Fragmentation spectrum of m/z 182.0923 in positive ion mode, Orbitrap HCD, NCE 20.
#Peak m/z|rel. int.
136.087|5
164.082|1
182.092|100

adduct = [M+H]+
neutral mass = 181.0851
precursor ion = C8H12N3O2+
fragments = 136.087 C7H10N3+
formula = C8H11N3O2
smiles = O=C(O)C1CCc2nncn2CC1
